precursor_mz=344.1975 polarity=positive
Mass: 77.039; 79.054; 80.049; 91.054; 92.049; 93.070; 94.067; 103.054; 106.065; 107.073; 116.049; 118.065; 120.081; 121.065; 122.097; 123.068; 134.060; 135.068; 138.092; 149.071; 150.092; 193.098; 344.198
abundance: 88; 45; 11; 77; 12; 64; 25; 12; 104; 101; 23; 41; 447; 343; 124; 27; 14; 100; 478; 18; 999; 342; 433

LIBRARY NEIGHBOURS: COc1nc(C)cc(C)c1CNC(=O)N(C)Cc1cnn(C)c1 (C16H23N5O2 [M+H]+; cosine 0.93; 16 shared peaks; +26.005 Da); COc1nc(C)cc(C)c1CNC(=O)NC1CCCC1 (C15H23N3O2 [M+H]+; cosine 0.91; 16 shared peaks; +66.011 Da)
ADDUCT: [M+H]+
NEUTRAL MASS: 343.1896
FORMULA: C19H25N3O3
FRAGMENTS: 193.098 C10H13N2O2+; 150.092 C9H12NO+; 138.092 C8H12NO+; 121.065 C8H9O+; 120.081 C8H10N+
DIAGNOSTIC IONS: 121.065 = methoxybenzyl; 91.054 = benzyl/tropylium; 77.039 = phenyl
GROUPS: methoxy, urea, benzene ring, pyridine
SMILES: COc1ccc(CN(C)C(=O)NCc2c(C)cc(C)nc2OC)cc1
NAME: 1-[(2-methoxy-4,6-dimethylpyridin-3-yl)methyl]-3-[(4-methoxyphenyl)methyl]-3-methylurea
INSTRUMENT: Bruker timsTOF Pro 2
COLLISION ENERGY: stepped 20/40/60 eV
CCS: 180.0
